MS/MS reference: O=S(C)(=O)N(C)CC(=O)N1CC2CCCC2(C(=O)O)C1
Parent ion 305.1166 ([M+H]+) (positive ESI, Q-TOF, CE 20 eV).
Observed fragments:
30-100%: 122.0277 [C3H8NO2S+] 259.1117 [C11H19N2O3S+] 305.1173 [C12H21N2O5S+] | 5-30%: 110.0971 [C7H12N+] 188.0750 227.1393 [C11H19N2O3+] 262.0746 [C10H16NO5S+] 287.1070 [C12H19N2O4S+]
